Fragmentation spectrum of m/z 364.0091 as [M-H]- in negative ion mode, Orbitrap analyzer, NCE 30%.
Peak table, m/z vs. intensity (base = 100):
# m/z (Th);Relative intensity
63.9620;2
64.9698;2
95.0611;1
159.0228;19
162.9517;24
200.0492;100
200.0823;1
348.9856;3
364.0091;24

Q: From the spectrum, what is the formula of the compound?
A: C13H14Cl2FN3O2S
Q: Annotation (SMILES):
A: Cc1cnn(C)c1S(=O)(=O)NC(C)c1cc(F)c(Cl)cc1Cl
